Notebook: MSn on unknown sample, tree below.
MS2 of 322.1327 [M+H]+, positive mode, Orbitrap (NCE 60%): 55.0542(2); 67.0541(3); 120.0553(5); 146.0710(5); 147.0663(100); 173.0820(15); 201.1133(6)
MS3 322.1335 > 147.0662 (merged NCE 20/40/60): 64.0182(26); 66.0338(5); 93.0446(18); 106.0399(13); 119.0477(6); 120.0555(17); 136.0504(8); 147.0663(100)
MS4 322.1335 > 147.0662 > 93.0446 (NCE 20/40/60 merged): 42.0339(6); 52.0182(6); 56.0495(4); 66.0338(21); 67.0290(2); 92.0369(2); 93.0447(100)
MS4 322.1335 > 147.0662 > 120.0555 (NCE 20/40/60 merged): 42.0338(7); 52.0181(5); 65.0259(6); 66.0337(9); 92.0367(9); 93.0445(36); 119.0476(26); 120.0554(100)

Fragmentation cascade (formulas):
C14H20N5O2S+ -(C7H13NO2S)-> C7H7N4+ -(C2H2N2)-> C5H5N2+
C14H20N5O2S+ -(C7H13NO2S)-> C7H7N4+ -(CHN)-> C6H6N3+
Question: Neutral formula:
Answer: C14H19N5O2S
Question: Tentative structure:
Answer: O=S(=O)(NC1CCN(c2nccn3nccc23)CC1)C1CC1
